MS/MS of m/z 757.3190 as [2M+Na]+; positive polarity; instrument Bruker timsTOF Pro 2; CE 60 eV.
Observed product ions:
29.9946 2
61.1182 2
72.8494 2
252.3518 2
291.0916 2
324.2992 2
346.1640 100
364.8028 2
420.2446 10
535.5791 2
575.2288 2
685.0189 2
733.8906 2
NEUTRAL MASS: 367.1644
PRECURSOR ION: C38H42N10NaO6+
FORMULA: C19H21N5O3
RDBE: 12
SMILES: O=c1[nH]c(-c2ccc(NC(=O)c3cc(C4CC4)n(C(C)(C)C)n3)cc2)no1
